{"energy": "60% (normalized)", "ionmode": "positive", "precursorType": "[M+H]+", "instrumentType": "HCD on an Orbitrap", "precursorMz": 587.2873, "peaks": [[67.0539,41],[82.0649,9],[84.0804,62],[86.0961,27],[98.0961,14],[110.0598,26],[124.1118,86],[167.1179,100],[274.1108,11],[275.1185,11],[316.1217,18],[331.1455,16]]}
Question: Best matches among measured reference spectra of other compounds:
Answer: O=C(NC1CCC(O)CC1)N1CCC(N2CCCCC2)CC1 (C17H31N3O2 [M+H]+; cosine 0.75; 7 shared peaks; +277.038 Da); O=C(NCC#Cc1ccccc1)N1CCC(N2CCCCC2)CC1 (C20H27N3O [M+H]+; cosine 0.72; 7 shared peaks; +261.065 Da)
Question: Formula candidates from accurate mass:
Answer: C25H45ClF6N2O2S (+1.0 ppm), C30H45ClF2N2O3S (-1.2 ppm), C33H38N4O6 (+1.5 ppm), C34H45ClFO3P (+3.6 ppm), C24H46N2O12S (+4.9 ppm); 228 CHNOPSFCl formulas within 5 ppm
Question: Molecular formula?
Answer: C33H38N4O6
Question: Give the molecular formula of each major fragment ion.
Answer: 167.1179 C9H15N2O+, 124.1118 C8H14N+, 84.0804 C5H10N+
Question: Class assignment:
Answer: Alkaloids and derivatives > Camptothecins
Question: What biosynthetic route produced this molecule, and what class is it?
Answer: Alkaloids > Tryptophan alkaloids
Question: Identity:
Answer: irinotecan
Question: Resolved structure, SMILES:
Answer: CCc1c2c(nc3ccc(OC(=O)N4CCC(N5CCCCC5)CC4)cc13)-c1cc3c(c(=O)n1C2)COC(=O)C3(O)CC
Question: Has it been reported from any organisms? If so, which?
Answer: Taiwanofungus camphoratus, Glycyrrhiza glabra
